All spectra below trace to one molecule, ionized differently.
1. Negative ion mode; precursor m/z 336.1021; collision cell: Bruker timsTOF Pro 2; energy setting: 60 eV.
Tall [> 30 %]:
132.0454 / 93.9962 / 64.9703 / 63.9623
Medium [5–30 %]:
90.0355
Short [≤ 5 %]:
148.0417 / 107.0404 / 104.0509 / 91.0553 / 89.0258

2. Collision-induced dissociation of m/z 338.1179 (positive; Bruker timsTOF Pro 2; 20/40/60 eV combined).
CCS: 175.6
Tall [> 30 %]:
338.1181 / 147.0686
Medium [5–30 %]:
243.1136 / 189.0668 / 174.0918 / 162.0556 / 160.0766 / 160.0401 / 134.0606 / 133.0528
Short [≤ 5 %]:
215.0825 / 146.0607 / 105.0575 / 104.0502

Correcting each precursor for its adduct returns 337.1094 from 336.1021 as [M-H]-, 337.1106 from 338.1179 as [M+H]+.
Formula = C15H19N3O4S
Fragments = from the [M+H]+ precursor, 243.1136 C14H15N2O2+; 189.0668 C10H9N2O2+; 160.0401 C9H6NO2+; 134.0606 C8H8NO+; 133.0528 C8H7NO+
Smiles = CNS(=O)(=O)C1CCCN(C(=O)c2cc3nc(C)ccc3o2)C1
Name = N-methyl-1-{5-methylfuro[3,2-b]pyridine-2-carbonyl}piperidine-3-sulfonamide
